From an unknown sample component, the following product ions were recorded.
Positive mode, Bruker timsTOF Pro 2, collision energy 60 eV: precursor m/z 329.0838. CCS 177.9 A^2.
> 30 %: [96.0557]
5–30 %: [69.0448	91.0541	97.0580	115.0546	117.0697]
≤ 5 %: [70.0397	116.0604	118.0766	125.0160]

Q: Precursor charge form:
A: [M+H]+
Q: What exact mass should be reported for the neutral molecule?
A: 328.0761
Q: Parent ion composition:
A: C13H18ClN4O2S+
Q: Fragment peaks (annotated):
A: 125.0160 C7H6Cl+, 117.0697 C9H9+, 115.0546 C9H7+, 96.0557 C4H6N3+, 91.0541 C7H7+, 70.0397 C2H4N3+
Q: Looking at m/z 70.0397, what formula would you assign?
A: C2H4N3+
Q: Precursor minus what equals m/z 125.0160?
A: C6H12N4O2S
Q: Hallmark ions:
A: 125.0160 = chlorobenzyl; 91.0541 = benzyl/tropylium
Q: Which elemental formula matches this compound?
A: C13H17ClN4O2S
Q: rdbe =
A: 7
Q: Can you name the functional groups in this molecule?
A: sulfonamide, benzene ring, aryl chloride
Q: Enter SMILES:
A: CC(C)c1ccc(Cl)c(S(=O)(=O)NC(C)c2nc[nH]n2)c1
Q: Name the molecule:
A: 2-chloro-5-(propan-2-yl)-N-[1-(1H-1,2,4-triazol-3-yl)ethyl]benzene-1-sulfonamide
